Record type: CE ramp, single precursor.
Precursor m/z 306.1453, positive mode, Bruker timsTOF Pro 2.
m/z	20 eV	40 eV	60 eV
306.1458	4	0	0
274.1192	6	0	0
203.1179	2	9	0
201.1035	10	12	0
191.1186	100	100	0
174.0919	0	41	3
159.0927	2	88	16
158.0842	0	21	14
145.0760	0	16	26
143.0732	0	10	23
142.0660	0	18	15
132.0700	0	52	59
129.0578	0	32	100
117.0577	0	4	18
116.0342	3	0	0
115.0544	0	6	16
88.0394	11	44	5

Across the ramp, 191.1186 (C11H15N2O+) is the base peak at the low end and 129.0578 (C9H7N+) at the high end.
- Which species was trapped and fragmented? [M+H]+
- Annotate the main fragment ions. 201.1035 C12H13N2O+, 191.1186 C11H15N2O+, 174.0919 C11H12NO+, 159.0927 C10H11N2+, 158.0842 C10H10N2+, 145.0760 C9H9N2+, 143.0732 C10H9N+, 142.0660 C10H8N+
- What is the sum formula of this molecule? C15H19N3O4
- Structure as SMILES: COCCn1ccc2cc(NC(=O)CNC(=O)OC)ccc21
